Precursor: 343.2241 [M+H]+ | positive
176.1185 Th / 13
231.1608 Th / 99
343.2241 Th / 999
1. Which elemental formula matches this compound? C18H26N6O
2. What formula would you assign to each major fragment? 231.1608 C13H19N4+
3. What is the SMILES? C(c1nc(C(C)C)no1)N1CCN(c2cc(C3CCC3)ncn2)CC1
4. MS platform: Orbitrap ID-X
5. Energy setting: NCE 20%
